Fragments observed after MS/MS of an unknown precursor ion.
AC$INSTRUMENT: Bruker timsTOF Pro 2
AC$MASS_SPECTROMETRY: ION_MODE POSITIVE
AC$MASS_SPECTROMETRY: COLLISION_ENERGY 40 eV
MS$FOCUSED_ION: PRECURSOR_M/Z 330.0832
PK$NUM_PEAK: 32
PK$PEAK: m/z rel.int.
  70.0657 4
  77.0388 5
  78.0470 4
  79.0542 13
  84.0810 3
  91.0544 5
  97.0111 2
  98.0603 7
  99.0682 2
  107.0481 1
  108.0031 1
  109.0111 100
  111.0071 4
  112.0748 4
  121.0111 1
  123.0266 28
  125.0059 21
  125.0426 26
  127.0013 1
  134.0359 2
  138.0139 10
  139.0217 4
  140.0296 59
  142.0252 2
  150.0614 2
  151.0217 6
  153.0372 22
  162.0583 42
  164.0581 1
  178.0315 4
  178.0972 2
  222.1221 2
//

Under [M+H]+, neutral M equals 330.0832 - 1.0073 = 329.0759 Da.
Accurate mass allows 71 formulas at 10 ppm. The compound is C14H19NO4S2 (+1.1 ppm, 6 rings plus double bonds).
Main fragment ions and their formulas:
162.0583 C6H12NO2S+, loss of C8H8O2S
140.0296 C7H8OS+, loss of C7H12NO3S
125.0426 C7H9S+, loss of C7H11NO4S
123.0266 C7H7S+, loss of C7H13NO4S
109.0111 C6H5S+, loss of C8H15NO4S
Which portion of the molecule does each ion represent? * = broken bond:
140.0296 *Oc1ccc(SC)cc1
125.0426 *c1ccc(SC)cc1
123.0266 *c1ccc(SC)cc1
109.0111 *Sc1ccc(*)cc1
Output: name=N-(1,1-dioxo-1lambda6-thiolan-3-yl)-N-methyl-2-[4-(methylsulfanyl)phenoxy]acetamide; formula=C14H19NO4S2; smiles=C1C(N(C)C(=O)COc2ccc(SC)cc2)CCS1(=O)=O
